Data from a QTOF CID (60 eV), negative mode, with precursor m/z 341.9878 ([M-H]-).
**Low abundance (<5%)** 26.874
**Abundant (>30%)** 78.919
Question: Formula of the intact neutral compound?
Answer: C15H10BrN3O2
Question: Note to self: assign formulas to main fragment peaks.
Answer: 78.919 Br-
Question: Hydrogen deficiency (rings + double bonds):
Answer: 12
Question: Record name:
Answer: N-(4-bromopyridin-2-yl)-3-phenyl-1,2-oxazole-5-carboxamide
Question: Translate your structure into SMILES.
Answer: O=C(Nc1cc(Br)ccn1)c1cc(-c2ccccc2)no1
